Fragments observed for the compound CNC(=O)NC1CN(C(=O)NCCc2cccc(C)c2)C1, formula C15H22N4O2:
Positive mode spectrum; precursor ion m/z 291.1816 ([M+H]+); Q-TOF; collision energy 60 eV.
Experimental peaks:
130.0980 3
119.0862 58
117.0711 44
115.0553 11
113.0716 38
111.0560 3
105.0749 3
104.0621 22
103.0549 29
102.0461 3
99.0558 11
98.0711 3
93.0699 11
91.0546 100
85.0385 2
82.0280 5
78.0476 3
77.0389 11
